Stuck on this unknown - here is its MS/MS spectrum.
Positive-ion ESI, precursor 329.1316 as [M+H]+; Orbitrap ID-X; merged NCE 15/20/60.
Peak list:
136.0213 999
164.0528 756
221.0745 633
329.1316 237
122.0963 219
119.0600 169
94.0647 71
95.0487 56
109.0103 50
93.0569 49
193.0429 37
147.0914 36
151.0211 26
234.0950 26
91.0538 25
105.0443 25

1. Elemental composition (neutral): C18H20N2O2S
2. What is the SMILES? O=C(COc1ccc(C)cc1)NC(=S)N(CC)c1ccccc1
3. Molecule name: N-[ethyl(phenyl)carbamothioyl]-2-(4-methylphenoxy)acetamide
